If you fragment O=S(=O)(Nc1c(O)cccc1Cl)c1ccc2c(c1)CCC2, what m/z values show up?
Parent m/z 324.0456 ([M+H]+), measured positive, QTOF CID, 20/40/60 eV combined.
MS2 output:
[143.014,100], [117.070,65], [115.055,44], [181.032,35], [91.055,24], [145.077,9], [142.006,9]
Ion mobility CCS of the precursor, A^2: 174.1
